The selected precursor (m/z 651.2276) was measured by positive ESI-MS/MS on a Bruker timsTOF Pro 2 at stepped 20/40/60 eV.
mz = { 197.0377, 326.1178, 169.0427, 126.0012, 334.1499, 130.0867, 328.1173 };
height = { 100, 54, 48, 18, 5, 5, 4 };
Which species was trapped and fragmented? [2M+H]+. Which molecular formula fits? C14H19N3O4S. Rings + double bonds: 7. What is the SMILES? Cc1nscc1C(=O)N(C)CC(=O)N1CCC(C(=O)O)CC1. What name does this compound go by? 1-{2-[N-methyl-1-(3-methyl-1,2-thiazol-4-yl)formamido]acetyl}piperidine-4-carboxylic acid.
